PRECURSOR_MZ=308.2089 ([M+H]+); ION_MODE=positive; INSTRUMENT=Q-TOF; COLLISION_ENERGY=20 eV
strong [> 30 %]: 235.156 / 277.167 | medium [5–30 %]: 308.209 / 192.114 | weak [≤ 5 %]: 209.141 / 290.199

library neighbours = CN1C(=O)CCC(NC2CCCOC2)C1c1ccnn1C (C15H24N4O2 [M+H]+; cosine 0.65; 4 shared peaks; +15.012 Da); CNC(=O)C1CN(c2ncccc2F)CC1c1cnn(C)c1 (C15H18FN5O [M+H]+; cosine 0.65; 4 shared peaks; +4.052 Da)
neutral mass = 307.2008
formula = C15H25N5O2
name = 3-{[1-(cyclopentylmethyl)-5-methyl-1H-1,2,3-triazol-4-yl]formamido}-N-methylbutanamide
smiles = CNC(=O)CC(C)NC(=O)c1nnn(CC2CCCC2)c1C
